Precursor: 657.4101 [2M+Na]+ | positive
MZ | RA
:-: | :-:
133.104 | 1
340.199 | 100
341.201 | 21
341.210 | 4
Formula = C18H27N3O2
Precursor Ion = C36H54N6NaO4+
Fragments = 340.199 C18H27N3NaO2+
Instrument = Bruker timsTOF Pro 2
Collision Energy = 60 eV
Ccs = 259.3
